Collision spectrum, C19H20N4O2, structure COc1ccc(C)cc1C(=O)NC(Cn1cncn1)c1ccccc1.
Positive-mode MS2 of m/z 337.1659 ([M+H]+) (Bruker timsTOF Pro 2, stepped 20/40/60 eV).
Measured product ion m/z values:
INTENSE (>30%) at m/z 268.133 149.060.
MODERATE (5-30%) at m/z 106.042 91.055.
FAINT (<5%) at m/z 134.037 105.034.
CCS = 180.8
